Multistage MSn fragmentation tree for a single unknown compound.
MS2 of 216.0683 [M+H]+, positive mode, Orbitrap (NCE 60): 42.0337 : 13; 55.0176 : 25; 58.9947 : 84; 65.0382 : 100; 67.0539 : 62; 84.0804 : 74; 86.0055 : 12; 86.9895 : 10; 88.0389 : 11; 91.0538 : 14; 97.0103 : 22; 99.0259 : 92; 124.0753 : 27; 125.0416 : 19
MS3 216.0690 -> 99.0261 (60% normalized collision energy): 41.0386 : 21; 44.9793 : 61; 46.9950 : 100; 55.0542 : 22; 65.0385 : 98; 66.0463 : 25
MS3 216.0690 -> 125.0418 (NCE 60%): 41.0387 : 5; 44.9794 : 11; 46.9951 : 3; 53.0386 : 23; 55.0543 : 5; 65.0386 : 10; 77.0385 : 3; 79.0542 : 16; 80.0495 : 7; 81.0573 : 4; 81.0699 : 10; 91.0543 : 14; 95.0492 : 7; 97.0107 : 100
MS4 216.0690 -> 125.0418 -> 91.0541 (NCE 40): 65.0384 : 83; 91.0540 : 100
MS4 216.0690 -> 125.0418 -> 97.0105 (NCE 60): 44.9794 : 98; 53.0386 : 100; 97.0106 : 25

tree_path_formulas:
C9H14NO3S+ -(C4H7NO3)-> C5H7S+
C9H14NO3S+ -(C2H5NO3)-> C7H9S+ -(H2S)-> C7H7+
C9H14NO3S+ -(C2H5NO3)-> C7H9S+ -(C2H4)-> C5H5S+
{"formula": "C9H13NO3S", "smiles": "O=C(O)C1CSC2(CCCC2)C(=O)N1", "name": "(8S)-10-OXO-6-THIA-9-AZASPIRO[4.5]DECANE-8-CARBOXYLIC ACID"}
